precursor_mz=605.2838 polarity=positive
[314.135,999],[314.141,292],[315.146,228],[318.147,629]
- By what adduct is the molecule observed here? [2M+Na]+
- What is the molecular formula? C16H21NO4
- Key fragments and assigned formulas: 314.135 C16H21NNaO4+
- Which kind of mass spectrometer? Bruker timsTOF Pro 2
- Which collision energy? 40 eV
- CCS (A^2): 222.2
